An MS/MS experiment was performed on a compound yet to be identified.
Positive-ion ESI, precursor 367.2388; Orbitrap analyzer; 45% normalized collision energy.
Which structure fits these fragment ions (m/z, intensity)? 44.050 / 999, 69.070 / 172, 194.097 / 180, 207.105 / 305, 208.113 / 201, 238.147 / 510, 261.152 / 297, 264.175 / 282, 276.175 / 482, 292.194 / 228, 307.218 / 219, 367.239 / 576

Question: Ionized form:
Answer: [M+H]+
Question: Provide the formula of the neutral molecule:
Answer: C23H30N2O2
Question: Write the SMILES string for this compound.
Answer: C=CC(C)(C)c1[nH]c2cccc3c2c1CC1C3C(OC(C)=O)C(C)CN1C
Question: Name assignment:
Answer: Fumigaclavine C
Question: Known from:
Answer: Aspergillus fumigatus, Aspergillus sydowii
